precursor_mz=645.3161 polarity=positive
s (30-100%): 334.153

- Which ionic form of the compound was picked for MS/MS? [2M+Na]+
- Molecular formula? C18H21N3O2
- Fragmentation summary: 334.153 C18H21N3NaO2+
- Which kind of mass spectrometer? Bruker timsTOF Pro 2
- Collision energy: stepped 20/40/60 eV
- Collision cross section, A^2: 255.0
